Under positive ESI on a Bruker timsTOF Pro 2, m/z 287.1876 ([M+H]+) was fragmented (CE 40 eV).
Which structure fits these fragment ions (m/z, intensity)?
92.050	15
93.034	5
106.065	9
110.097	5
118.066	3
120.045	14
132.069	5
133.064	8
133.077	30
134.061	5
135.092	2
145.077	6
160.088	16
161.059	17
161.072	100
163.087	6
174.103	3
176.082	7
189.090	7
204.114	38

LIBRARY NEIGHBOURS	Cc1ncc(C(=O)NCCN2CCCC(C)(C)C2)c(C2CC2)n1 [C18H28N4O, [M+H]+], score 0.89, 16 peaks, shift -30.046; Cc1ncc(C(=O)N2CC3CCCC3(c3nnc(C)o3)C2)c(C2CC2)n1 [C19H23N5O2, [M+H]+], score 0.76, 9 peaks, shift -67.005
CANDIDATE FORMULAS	C13H23FN4O2 (-0.6 ppm), C8H24ClFN8 (+2.4 ppm), C14H27N2O2P (-2.4 ppm), C16H22N4O (+3.4 ppm), C16H30S2 (+5.0 ppm); 11 CHNOPSFCl formulas within 10 ppm
FORMULA	C16H22N4O
FRAGMENTS	204.114 C11H14N3O+, 161.072 C9H9N2O+, 133.077 C8H9N2+
GROUPS	amide; tertiary amine; pyrimidine
SMILES	N1(CCNC(=O)c2cnc(C)nc2C2CC2)CC=CCC1
